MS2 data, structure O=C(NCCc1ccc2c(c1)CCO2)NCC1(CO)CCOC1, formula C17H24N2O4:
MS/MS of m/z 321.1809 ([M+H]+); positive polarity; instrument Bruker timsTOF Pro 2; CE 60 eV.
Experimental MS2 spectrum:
# m/e|rel. int.
67.0546|22
77.0384|27
79.0544|23
91.0543|79
97.0649|33
103.0540|10
107.0494|43
114.0918|8
117.0703|18
119.0860|41
127.0544|15
128.0621|44
129.0698|19
130.0675|14
132.0574|30
147.0812|100
CCS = 169.6
